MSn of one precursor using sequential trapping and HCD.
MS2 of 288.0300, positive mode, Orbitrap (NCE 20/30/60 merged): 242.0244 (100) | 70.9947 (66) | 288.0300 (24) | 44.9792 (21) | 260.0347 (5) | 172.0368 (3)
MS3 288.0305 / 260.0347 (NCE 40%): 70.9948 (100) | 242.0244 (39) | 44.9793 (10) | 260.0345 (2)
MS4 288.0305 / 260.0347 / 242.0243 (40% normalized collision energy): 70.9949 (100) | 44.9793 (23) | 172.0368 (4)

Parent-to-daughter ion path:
C12H9F3NO2S+, minus CO gives C11H9F3NOS+, minus H2O gives C11H7F3NS+
State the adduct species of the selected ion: [M+H]+. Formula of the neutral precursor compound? C12H8F3NO2S. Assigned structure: O=C(O)Cc1csc(-c2cccc(C(F)(F)F)c2)n1.
